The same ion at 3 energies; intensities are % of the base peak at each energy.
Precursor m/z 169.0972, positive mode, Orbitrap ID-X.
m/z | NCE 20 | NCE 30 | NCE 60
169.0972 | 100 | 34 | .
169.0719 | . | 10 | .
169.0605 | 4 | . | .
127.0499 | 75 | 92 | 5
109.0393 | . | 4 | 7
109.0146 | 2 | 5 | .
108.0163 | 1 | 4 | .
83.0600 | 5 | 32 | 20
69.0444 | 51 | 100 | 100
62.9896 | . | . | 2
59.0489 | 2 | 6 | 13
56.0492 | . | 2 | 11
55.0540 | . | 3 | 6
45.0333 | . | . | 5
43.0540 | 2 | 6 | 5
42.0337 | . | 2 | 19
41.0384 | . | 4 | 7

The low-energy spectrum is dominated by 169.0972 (C8H13N2O2+), the high-energy spectrum by 69.0444 (C3H5N2+).
Which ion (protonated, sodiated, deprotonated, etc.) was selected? [M+H]+. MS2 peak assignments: 127.0499 C5H7N2O2+, 83.0600 C4H7N2+, 69.0444 C3H5N2+, 59.0489 C3H7O+. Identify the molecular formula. C8H12N2O2. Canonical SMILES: CC(C)C(C(=O)O)n1ccnc1.
